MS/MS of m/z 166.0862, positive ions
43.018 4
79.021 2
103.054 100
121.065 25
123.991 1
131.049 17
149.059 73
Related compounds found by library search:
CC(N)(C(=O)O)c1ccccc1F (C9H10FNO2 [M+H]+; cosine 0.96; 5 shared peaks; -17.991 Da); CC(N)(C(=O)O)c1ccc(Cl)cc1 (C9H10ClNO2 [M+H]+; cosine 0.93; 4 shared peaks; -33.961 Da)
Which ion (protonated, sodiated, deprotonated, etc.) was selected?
[M+H]+
Uncharged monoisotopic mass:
165.0790
Based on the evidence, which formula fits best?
C9H11NO2
Ring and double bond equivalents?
5
Compound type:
Carboxylic acids and derivatives
Which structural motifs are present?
carboxylic acid, primary amine, benzene ring
Q: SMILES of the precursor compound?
CC(N)(C(=O)O)c1ccccc1
MS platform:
Orbitrap ID-X
Energy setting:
NCE 20%
